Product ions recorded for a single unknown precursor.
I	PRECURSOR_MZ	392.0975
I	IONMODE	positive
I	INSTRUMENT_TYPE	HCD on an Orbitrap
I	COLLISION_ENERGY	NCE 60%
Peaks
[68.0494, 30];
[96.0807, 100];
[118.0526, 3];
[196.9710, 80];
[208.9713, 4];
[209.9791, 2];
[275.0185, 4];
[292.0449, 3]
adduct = [M+H]+
neutral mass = 391.0895
precursor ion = C18H23BrN3O2+
fragments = 275.0185 C13H12BrN2+, 208.9713 C8H6BrN2+, 196.9710 C7H6BrN2+, 96.0807 C6H10N+, 68.0494 C4H6N+
formula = C18H22BrN3O2
rdbe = 9
groups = carbamate, benzene ring, piperidine, pyrrolidine, imidazole, aryl bromide
smiles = CC(C)(C)OC(=O)N1C2CCC(C2)C1c1nc2ccc(Br)cc2[nH]1
